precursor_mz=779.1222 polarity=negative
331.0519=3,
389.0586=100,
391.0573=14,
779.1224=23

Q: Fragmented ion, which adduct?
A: [2M-H]-
Q: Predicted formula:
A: C15H19ClN2O6S
Q: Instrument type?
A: Bruker timsTOF Pro 2
Q: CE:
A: 20 eV
Q: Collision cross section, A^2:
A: 213.2
